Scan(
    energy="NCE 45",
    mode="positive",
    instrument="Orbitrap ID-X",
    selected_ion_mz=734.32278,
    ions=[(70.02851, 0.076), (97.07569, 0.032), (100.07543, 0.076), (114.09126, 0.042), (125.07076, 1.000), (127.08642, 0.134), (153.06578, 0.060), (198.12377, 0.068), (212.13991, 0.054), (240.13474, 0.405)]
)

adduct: [M+H]+
formula: C40H49Cl2N5O4
precursor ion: C40H50Cl2N5O4+
smiles: CCOc1cc(C(C)(C)C)ccc1C1=NC(C)(c2ccc(Cl)cc2)C(C)(c2ccc(Cl)cc2)N1C(=O)N1CCN(CC(=O)N2CCOCC2)CC1
